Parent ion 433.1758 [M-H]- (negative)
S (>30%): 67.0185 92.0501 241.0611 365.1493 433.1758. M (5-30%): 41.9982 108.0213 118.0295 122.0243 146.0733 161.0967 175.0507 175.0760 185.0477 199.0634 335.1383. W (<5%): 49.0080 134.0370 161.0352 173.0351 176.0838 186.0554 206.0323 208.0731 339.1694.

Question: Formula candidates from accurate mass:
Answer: C18H28F6N2OS (+1.0 ppm), C25H26N2O5 (-2.5 ppm), C18H31F5N2S2 (-4.2 ppm), C15H35N2O8PS (-4.8 ppm); 91 CHNOPSFCl formulas within 5 ppm
Question: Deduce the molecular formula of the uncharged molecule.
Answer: C25H26N2O5
Question: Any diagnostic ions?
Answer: 41.9982 = cyanate
Question: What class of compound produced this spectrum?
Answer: Anilides
Question: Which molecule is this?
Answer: JW 55
Question: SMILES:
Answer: COc1ccc(C2(CNC(=O)c3ccc(NC(=O)c4ccco4)cc3)CCOCC2)cc1
Question: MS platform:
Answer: Orbitrap ID-X
Question: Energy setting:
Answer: NCE 45%
